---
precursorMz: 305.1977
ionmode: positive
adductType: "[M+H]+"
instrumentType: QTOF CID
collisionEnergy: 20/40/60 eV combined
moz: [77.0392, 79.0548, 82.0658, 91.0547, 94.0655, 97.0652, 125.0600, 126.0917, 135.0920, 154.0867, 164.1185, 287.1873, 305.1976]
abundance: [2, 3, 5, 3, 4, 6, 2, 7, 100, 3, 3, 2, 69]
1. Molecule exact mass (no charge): 304.1899
2. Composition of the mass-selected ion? C16H25N4O2+
3. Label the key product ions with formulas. 164.1185 C9H14N3+, 135.0920 C8H11N2+, 126.0917 C7H12NO+, 97.0652 C6H9O+, 94.0655 C6H8N+, 91.0547 C7H7+, 82.0658 C5H8N+
4. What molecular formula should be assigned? C16H24N4O2
5. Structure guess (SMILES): c1c(CNC(=O)C23CNCC2CCOC3)nn(C)c1C1CC1
